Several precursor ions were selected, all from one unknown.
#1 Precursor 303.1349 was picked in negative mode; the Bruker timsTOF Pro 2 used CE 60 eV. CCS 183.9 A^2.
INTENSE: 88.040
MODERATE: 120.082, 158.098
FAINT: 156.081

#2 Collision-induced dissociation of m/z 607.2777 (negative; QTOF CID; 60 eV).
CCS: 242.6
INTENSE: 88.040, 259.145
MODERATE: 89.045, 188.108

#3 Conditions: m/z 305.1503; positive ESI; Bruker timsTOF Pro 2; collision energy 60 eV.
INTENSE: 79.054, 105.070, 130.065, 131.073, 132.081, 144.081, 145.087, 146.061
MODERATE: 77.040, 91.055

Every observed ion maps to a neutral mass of 304.1422 from 303.1349 as [M-H]-; 304.1425 from 607.2777 as [2M-H]-; 304.1430 from 305.1503 as [M+H]+.
- What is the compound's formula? C16H20N2O4
- Interpreted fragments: from the [M-H]- precursor, 158.098 C11H12N-; 156.081 C11H10N-; 120.082 C8H10N-; 88.040 C3H6NO2-
- Structure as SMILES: Cc1ccc(N2CCC(C(=O)N(C)CC(=O)O)C2=O)cc1C
